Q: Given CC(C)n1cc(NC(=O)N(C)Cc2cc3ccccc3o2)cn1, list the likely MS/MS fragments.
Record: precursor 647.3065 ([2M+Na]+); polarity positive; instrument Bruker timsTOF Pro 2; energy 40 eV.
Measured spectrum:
{121.0649, 1.00} {186.0560, 0.91}(C11H8NO2+) {335.1481, 0.85}(C17H20N4NaO2+) {131.0504, 0.24}(C9H7O+) {158.0597, 0.19}(C10H8NO+)
{180.1382, 0.17} {152.0828, 0.13}(C7H10N3O+)
CCS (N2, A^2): 290.5
